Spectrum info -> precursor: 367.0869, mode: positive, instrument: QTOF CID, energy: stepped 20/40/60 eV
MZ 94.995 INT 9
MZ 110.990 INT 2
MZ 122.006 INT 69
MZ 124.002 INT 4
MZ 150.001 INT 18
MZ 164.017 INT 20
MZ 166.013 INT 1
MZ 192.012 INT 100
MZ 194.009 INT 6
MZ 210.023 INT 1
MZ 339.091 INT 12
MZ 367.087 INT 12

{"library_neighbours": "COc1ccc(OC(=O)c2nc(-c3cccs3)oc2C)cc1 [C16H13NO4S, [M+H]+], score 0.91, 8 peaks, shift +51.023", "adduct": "[M+H]+", "candidate_formulas": "C20H15ClF4 (-0.6 ppm), C11H14N10OS2 (+0.8 ppm), C18H14N4O3S (+2.6 ppm), C11H23FO8S2 (-6.0 ppm); 154 CHNOPSFCl formulas within 10 ppm", "formula": "C18H14N4O3S", "fragments": "339.091 C17H15N4O2S+, 192.012 C9H6NO2S+, 164.017 C8H6NOS+, 150.001 C7H4NOS+, 122.006 C6H4NS+", "groups": "amide, benzene ring, thiophene", "smiles": "Cc1ccc(-c2nnco2)cc1NC(=O)c1nc(-c2cccs2)oc1C"}
